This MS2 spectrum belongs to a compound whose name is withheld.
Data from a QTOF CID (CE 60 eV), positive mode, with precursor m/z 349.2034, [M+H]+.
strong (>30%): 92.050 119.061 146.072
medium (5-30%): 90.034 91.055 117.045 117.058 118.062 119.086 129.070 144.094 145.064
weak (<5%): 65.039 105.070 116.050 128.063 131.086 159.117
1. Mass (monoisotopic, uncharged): 348.1950
2. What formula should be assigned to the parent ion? C21H25N4O+
3. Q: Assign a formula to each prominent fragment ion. 146.072 C8H8N3+, 144.094 C11H12+, 129.070 C10H9+, 119.086 C9H11+, 117.045 C7H5N2+, 92.050 C6H6N+, 91.055 C7H7+, 90.034 C6H4N+
4. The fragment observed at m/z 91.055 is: C7H7+
5. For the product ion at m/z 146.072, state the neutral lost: C13H17NO
6. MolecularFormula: C21H24N4O
7. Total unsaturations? 12
8. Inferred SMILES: Cc1cc(C)cc(C2CCN(C(=O)Cn3ncc4cc(C)cnc43)C2)c1
